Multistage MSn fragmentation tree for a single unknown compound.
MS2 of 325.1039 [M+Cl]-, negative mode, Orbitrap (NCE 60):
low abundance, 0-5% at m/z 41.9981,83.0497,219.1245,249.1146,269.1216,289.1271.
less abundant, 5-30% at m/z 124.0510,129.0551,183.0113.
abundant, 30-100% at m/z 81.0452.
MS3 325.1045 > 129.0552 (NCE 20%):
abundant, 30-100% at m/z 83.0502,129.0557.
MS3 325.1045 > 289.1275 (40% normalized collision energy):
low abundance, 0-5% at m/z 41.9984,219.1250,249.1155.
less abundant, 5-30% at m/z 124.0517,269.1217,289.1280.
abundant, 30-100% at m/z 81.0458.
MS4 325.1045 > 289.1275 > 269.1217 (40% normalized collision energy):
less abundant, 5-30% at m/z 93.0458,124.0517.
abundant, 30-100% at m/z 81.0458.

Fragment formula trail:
C12H17ClF3N4O- -(ClH)-> C12H16F3N4O- -(FH)-> C12H15F2N4O-
1. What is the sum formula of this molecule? C12H17F3N4O
2. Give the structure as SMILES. Cc1ncc(C(=O)NC2CCN(CC(F)(F)F)CC2)[nH]1
